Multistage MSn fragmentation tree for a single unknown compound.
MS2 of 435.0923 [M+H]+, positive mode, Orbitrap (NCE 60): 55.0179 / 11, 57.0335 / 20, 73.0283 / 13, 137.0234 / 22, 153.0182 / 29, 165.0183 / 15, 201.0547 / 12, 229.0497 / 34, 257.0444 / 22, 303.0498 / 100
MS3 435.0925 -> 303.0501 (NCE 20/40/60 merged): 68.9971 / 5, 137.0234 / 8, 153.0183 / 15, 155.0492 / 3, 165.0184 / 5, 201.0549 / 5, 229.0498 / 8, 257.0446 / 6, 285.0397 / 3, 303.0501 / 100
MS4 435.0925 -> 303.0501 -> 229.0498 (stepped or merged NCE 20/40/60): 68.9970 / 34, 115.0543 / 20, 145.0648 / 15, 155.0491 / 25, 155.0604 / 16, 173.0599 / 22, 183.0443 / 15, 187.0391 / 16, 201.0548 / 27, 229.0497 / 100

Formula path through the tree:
C20H19O11+ -(C5H8O4)-> C15H11O7+
Question: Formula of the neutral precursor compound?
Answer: C20H18O11
Question: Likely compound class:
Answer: Phenylpropanoids and polyketides > Flavonoids > Flavonoid glycosides
Question: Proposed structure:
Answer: c1(O)ccc(-c2oc3cc(O)cc(O)c3c(=O)c2OC2OC(CO)C(O)C2O)cc1O
Question: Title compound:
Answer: Avicularin
